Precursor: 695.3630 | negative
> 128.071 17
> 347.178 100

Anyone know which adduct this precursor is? [2M-H]-. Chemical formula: C19H25FN2O3. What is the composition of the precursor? C38H49F2N4O6-. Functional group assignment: carboxylic acid; urea; benzene ring; piperidine; aryl fluoride. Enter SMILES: O=C(O)C1CCN(C(=O)NC(c2cccc(F)c2)C2CCCC2)CC1. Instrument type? Bruker timsTOF Pro 2. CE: 20 eV. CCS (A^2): 264.8.
